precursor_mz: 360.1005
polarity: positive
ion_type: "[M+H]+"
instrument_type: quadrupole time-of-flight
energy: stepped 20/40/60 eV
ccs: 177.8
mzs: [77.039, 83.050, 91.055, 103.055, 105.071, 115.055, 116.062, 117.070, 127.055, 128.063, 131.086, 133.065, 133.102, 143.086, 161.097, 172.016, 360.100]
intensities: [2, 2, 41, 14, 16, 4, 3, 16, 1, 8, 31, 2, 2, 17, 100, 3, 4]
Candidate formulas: C19H18ClNO4 (+2.2 ppm), C17H14F5NO2 (-3.5 ppm), C13H13N9O2S (+5.4 ppm), C10H14F5N7S (-5.4 ppm), C11H23FN3O3PS2 (+8.3 ppm); 107 CHNOPSFCl formulas within 10 ppm. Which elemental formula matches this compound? C19H18ClNO4. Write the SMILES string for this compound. c1c(Cl)c(NC(=O)C2(c3ccccc3)CCOCC2)cc2c1OCO2. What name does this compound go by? N-(6-chloro-1,3-dioxaindan-5-yl)-4-phenyloxane-4-carboxamide.
